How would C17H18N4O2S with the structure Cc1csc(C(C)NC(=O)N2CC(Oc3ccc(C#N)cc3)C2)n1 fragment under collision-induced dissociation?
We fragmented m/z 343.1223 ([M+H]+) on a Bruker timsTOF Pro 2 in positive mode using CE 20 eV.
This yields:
126.0381 493 C6H8NS+
128.0340 21
169.0439 999 C7H9N2OS+
171.0397 49
175.0874 124 C10H11N2O+
343.1223 31 C17H19N4O2S+
